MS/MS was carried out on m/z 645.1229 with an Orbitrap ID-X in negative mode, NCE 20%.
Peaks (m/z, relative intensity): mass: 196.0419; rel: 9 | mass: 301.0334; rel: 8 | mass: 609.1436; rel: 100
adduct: [M+Cl]-
candidate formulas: C25H29ClF5N4O4P (0.0 ppm), C27H30O16 (+0.2 ppm), C23H26ClF2N10O4P (+0.4 ppm), C18H36Cl2F4N6O4S2 (-2.9 ppm), C18H34ClF6N6O2PS2 (+3.3 ppm); 505 CHNOPSFCl formulas within 5 ppm
formula: C27H30O16
fragments: 609.1436 C27H29O16-
np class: Shikimates and Phenylpropanoids; Flavonoids; Flavonols
name: RUTIN
smiles: CC1OC(OCC2OC(Oc3c(-c4ccc(O)c(O)c4)oc4cc(O)cc(O)c4c3=O)C(O)C(O)C2O)C(O)C(O)C1O
reported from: Hypericum perforatum, Styphnolobium japonicum, Vitis vinifera and 667 more
